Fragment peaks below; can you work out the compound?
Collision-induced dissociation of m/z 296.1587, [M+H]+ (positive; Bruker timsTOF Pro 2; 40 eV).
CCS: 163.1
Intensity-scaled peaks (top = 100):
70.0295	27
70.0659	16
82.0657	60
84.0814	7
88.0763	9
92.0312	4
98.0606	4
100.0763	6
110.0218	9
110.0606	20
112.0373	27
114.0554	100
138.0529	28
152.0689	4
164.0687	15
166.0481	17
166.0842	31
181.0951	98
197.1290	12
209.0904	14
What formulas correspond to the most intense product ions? 181.0951 C7H12F3N2+; 166.0842 C7H11F3N+; 138.0529 C5H7F3N+; 114.0554 C5H8NO2+; 82.0657 C5H8N+
Identify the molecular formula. C12H20F3N3O2
Known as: 1-(morpholine-4-carbonyl)-N-(2,2,2-trifluoroethyl)piperidin-3-amine
Structure, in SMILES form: O=C(N1CCOCC1)N1CCCC(NCC(F)(F)F)C1
